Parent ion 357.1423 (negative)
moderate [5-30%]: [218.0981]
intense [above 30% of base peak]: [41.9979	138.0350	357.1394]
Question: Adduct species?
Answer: [M-H]-
Question: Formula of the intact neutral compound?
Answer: C20H20F2N2O2
Question: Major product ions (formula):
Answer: 218.0981 C13H13FNO-, 41.9979 CNO-
Question: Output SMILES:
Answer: O=C(NC1CCC(NC(=O)c2cccc(F)c2)CC1)c1cccc(F)c1
Question: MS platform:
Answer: Orbitrap ID-X
Question: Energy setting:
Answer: merged NCE 20/30/60
